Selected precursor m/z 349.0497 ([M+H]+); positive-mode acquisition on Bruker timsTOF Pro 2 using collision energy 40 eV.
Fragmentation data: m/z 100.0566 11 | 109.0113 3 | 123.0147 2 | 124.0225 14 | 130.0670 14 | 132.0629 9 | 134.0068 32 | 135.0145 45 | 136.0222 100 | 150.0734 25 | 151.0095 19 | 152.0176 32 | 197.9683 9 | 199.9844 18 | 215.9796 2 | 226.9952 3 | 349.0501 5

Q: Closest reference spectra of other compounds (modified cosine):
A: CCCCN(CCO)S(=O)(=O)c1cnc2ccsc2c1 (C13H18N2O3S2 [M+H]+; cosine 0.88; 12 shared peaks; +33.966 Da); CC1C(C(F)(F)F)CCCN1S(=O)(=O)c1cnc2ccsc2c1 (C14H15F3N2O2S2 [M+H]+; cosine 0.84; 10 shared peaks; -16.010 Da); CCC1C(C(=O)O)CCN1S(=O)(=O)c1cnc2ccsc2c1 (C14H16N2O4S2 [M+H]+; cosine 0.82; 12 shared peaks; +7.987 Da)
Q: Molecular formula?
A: C13H14F2N2O3S2
Q: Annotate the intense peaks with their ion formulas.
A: 152.0176 C4H7FNO2S+; 150.0734 C6H10F2NO+; 132.0629 C6H8F2N+; 130.0670 C6H9FNO+; 100.0566 C5H7FN+
Q: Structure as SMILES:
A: O=S(=O)(c1cnc2ccsc2c1)N1CCC(F)(F)C(CO)C1
